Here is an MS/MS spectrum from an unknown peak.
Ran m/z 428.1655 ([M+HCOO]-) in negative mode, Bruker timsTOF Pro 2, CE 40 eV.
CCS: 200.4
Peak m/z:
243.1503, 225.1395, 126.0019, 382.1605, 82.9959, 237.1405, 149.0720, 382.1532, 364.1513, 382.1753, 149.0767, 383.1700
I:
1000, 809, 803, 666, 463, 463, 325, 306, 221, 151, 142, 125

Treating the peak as [M+HCOO]- leaves a neutral of 428.1655 - 44.9982 = 383.1673 Da.
Within 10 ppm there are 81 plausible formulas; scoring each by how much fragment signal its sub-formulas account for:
C14H25N9S2 -0.4 ppm, 100%
C19H19F2N7 +0.8 ppm, 100%
C21H25N3O2S +1.4 ppm, 100%
C16H20F3N7O -2.2 ppm, 100%
C16H26ClN7S +3.7 ppm, 100%
On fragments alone C21H25N3O2S and C14H25N9S2 are a draw. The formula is C21H25N3O2S (+1.4 ppm, RDBE 11).
Subformula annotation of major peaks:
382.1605 C21H24N3O2S-, loss of formic acid from the adduct (CH2O2)
243.1503 C15H19N2O-, loss of C7H7NO3S
225.1395 C15H17N2-, loss of C7H9NO4S
126.0019 C5H4NOS-, loss of C17H22N2O3
82.9959 C4H3S-, loss of C18H23N3O4
On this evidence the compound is 3-(pyridin-3-yl)-N-{1-[1-(thiophene-3-carbonyl)piperidin-3-yl]cyclopropyl}propanamide (C21H25N3O2S), SMILES s1ccc(C(=O)N2CCCC(C3(NC(=O)CCc4cccnc4)CC3)C2)c1.
